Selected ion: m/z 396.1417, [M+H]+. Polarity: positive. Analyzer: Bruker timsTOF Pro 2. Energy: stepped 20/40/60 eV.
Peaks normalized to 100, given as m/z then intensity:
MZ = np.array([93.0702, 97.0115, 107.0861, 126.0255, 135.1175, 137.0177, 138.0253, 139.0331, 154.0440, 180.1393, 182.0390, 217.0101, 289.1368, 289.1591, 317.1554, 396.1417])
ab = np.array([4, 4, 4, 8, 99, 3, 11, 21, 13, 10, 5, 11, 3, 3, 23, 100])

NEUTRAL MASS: 395.1337
FORMULA: C18H25N3O3S2
RDBE: 8
GROUPS: amide; sulfonamide; thiazole
NAME: N-[5-(adamantane-1-carbonyl)-4H,5H,6H,7H-[1,3]thiazolo[5,4-c]pyridin-2-yl]methanesulfonamide
SMILES: CS(=O)(=O)Nc1nc2c(s1)CN(C(=O)C13CC4CC(CC(C4)C1)C3)CC2
